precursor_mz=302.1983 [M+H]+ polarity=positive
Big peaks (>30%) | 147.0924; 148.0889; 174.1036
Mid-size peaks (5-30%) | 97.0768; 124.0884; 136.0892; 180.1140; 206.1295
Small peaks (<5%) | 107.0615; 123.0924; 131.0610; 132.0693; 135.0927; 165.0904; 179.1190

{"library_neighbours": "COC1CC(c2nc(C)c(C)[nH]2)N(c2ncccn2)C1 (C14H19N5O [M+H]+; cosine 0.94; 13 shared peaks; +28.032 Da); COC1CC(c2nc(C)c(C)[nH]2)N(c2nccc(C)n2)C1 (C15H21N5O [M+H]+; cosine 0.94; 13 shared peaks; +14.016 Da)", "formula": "C16H23N5O", "fragments": "180.1140 C9H14N3O+, 174.1036 C10H12N3+, 148.0889 C8H10N3+, 147.0924 C9H11N2+, 97.0768 C5H9N2+", "smiles": "COC1CC(c2nc(C)c(C)[nH]2)N(c2nc(C)cc(C)n2)C1", "instrument": "Bruker timsTOF Pro 2", "collision_energy": "40 eV", "ccs": "172.5"}
